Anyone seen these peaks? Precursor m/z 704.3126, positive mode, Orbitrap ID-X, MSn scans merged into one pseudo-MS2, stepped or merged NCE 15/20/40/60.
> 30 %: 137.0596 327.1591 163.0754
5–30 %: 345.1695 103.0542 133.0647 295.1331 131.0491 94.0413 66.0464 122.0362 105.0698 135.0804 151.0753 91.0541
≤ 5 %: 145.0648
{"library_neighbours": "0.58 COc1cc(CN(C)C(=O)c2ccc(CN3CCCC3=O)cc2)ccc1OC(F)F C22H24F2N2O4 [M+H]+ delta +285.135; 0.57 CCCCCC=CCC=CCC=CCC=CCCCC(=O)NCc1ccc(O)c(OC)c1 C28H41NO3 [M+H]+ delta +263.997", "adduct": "[M+NH4]+", "formula": "C32H46O16", "smiles": "COc1cc(CC(COC2OC(CO)C(O)C(O)C2O)C(COC2OC(CO)C(O)C(O)C2O)Cc2ccc(O)c(OC)c2)ccc1O", "name": "Secoisolariciresinol diglucoside"}
